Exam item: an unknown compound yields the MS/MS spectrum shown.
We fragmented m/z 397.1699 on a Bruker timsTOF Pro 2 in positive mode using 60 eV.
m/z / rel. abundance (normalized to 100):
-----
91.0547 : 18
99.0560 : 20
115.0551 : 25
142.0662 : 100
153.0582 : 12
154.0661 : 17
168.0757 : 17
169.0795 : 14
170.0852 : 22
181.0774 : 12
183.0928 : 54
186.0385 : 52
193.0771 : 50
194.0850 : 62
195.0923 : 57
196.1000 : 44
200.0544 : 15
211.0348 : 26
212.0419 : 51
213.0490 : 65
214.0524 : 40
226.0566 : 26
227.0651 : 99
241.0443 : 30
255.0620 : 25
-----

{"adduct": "[M+H]+", "formula": "C21H24N4O2S", "groups": "amide, lactam, benzene ring, thiophene, pyrazole", "smiles": "Cc1ccccc1-n1nc(C)c2cc(C(=O)NC3CCN(C(C)C)C3=O)sc21"}
